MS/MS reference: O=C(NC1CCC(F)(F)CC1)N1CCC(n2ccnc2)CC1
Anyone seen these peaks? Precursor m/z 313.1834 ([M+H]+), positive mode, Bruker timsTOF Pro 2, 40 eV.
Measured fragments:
{"mz": [84.081, 110.060, 69.045, 225.140, 67.055, 99.061, 82.066], "relInt": [999, 102, 88, 40, 34, 34, 30], "ann": ["C5H10N+", "C6H8NO+", "C3H5N2+", "C12H18FN2O+", "C5H7+", "C6H8F+", "C5H8N+"]}
Collision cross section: 182.0
